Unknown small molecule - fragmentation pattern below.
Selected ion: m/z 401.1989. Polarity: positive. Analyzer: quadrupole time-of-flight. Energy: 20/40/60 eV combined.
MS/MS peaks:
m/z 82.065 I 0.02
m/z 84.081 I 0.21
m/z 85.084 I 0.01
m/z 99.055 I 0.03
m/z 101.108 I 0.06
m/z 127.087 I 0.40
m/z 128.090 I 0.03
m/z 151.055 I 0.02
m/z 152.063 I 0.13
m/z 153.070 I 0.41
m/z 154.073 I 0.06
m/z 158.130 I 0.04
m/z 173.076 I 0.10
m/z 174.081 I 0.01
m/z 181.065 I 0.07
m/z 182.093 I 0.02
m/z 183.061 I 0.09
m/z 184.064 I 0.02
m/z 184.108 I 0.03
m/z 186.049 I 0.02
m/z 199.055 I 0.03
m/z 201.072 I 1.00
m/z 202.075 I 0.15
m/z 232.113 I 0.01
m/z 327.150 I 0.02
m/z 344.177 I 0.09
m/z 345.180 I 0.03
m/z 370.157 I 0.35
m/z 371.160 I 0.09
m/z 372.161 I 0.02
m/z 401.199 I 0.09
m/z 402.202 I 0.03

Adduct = [M+H]+
Formula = C21H25FN4O3
Smiles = CNC(=O)NC1CCN(C(=O)NCc2ccccc2Oc2cccc(F)c2)CC1
